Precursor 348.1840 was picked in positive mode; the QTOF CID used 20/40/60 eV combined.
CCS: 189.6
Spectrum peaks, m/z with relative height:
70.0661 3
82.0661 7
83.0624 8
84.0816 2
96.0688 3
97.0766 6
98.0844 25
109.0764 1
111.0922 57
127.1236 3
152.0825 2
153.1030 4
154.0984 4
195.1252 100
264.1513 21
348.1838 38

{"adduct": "[M+H]+", "formula": "C17H22FN5O2", "groups": "amide; tertiary amine; benzene ring; piperazine; aryl fluoride", "smiles": "Cc1noc(CN2CCN(CCC(=O)Nc3cccc(F)c3)CC2)n1"}
